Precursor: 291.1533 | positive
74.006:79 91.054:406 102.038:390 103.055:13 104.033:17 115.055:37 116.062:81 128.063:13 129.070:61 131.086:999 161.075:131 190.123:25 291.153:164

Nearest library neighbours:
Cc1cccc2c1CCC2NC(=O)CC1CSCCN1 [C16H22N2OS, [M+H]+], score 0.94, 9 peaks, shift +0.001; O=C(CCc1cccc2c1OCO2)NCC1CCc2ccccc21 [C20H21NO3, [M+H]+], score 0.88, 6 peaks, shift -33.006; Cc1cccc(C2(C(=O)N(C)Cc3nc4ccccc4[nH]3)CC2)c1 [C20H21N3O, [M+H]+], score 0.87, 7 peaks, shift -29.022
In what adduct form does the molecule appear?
[M+H]+
Composition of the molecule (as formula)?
C16H22N2OS
Which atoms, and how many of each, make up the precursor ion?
C16H23N2OS+
Characteristic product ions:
91.054 = benzyl/tropylium
What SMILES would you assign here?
CC1CC(NC(=O)CC2CSCCN2)c2ccccc21
MS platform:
Bruker timsTOF Pro 2
CE:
stepped 20/40/60 eV
Collision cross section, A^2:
177.0
